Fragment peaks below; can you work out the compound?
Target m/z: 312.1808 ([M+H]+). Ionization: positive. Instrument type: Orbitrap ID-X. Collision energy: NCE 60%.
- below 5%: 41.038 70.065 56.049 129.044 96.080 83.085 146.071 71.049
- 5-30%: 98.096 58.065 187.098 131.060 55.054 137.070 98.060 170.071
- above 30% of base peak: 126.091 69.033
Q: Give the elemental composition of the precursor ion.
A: C17H22N5O+
Q: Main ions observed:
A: 187.098 C10H11N4+; 131.060 C8H7N2+; 126.091 C7H12NO+; 98.096 C6H12N+; 98.060 C5H8NO+; 69.033 C4H5O+; 58.065 C3H8N+; 55.054 C4H7+
Q: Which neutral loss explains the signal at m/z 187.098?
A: C7H11NO
Q: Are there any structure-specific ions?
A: 70.065 = pyrrolinium (proline/pyrrolidine immonium)
Q: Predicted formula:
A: C17H21N5O
Q: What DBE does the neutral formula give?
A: 10
Q: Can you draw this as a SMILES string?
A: Cc1nc(NC(C)CN2CCCC2=O)cc(-c2ccccn2)n1
